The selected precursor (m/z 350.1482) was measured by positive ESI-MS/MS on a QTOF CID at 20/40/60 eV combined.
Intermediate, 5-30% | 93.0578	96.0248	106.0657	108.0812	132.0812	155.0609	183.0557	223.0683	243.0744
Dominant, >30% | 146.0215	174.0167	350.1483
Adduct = [M+H]+
Formula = C18H18F3N3O
Rdbe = 10
Smiles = CN(c1ccccc1)C1CCN(C(=O)c2cccnc2C(F)(F)F)C1
